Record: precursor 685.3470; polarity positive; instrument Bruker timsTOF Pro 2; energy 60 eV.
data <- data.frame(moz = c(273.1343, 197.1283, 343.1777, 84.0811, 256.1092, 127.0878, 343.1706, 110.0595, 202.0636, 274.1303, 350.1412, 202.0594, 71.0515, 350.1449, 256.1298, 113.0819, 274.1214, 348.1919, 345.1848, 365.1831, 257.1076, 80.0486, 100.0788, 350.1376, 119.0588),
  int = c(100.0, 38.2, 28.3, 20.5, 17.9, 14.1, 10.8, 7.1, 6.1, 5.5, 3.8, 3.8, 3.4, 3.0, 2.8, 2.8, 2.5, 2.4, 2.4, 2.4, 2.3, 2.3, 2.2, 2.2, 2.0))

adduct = [2M+H]+
formula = C18H22N4O3
fragments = 343.1777 C18H23N4O3+, 273.1343 C14H17N4O2+, 197.1283 C10H17N2O2+
diagnostic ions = 84.0811 = tetrahydropyridinium (piperidine type)
smiles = CC(C)C(=O)NC1CCCN(C(=O)C(=O)Nc2cccc(C#N)c2)C1
